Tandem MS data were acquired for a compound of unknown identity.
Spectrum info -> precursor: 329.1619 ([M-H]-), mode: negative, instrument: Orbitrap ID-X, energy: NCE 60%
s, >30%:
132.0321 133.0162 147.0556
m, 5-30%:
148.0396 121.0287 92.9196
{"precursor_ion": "C17H21N4O3-", "formula": "C17H22N4O3", "rdbe": "9", "groups": "amide; methoxy; benzene ring; pyrazole", "smiles": "COc1cccc(C=NNC(=O)CCc2c(C)n[nH]c2C)c1OC"}
